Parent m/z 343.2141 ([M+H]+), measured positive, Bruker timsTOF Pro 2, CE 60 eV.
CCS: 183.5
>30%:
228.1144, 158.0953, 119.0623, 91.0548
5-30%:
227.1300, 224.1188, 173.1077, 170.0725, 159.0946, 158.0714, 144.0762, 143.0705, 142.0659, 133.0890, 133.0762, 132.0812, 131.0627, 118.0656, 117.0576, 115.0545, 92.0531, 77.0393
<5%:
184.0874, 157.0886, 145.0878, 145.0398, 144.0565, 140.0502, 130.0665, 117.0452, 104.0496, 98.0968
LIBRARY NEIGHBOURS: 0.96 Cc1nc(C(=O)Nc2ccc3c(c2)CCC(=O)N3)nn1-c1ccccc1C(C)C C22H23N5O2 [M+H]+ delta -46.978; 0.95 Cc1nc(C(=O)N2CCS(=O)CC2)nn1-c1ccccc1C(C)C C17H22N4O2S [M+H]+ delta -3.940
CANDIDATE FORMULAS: C14H29F3N4S (+0.9 ppm), C18H31ClN2O2 (-1.7 ppm), C19H26N4O2 (+3.6 ppm), C14H26F4N4O (+7.4 ppm), C12H31FN6S2 (+9.5 ppm); 31 CHNOPSFCl formulas within 10 ppm
FORMULA: C19H26N4O2
FRAGMENTS: 228.1144 C13H14N3O+, 227.1300 C13H15N4+, 91.0548 C7H7+
RDBE: 9
SMILES: Cc1nc(C(=O)N2CCOC(C)(C)C2)nn1-c1ccccc1C(C)C
